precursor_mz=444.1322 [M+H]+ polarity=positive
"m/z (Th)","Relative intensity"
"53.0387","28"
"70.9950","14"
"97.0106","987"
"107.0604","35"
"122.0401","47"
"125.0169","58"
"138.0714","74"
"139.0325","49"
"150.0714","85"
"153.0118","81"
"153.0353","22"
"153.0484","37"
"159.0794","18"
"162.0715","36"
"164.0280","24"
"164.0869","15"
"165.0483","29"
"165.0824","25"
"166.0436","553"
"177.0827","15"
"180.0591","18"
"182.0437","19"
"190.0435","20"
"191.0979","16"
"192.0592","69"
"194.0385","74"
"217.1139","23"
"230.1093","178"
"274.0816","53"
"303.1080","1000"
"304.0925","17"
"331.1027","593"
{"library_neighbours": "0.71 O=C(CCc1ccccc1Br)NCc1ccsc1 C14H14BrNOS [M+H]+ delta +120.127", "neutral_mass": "443.1250", "candidate_formulas": "C21H22FN5OS2 (-0.1 ppm), C23H17F4N3O2 (-1.7 ppm), C14H19F5N7O2P (-2.0 ppm), C16H23F2NO11 (+2.3 ppm), C14H20F3N5O8 (-3.3 ppm); 127 CHNOPSFCl formulas within 5 ppm", "formula": "C21H22FN5OS2", "groups": "amide, aniline nitrogen, thioether, benzene ring, piperazine, thiophene, pyrimidine", "smiles": "c1ccsc1CNC(=O)CSc1cc(N2CCN(c3ccccc3F)CC2)ncn1", "instrument": "Orbitrap ID-X", "collision_energy": "NCE 60%"}
